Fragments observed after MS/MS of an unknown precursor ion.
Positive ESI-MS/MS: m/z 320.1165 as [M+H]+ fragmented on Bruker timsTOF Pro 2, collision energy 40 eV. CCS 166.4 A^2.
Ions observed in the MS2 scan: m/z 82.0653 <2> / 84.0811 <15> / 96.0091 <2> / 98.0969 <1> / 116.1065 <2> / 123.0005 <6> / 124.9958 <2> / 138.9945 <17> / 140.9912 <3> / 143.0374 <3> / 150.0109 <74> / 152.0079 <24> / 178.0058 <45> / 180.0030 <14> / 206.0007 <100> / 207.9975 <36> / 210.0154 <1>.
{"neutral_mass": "319.1088", "precursor_ion": "C16H19ClN3O2+", "fragments": "206.0007 C10H5ClNO2+; 178.0058 C9H5ClNO+; 150.0109 C8H5ClN+", "formula": "C16H18ClN3O2", "rdbe": "9", "groups": "amide, secondary amine, benzene ring, pyrrolidine, aryl chloride", "smiles": "CNCC1CCN(C(=O)c2ncoc2-c2ccccc2Cl)C1"}
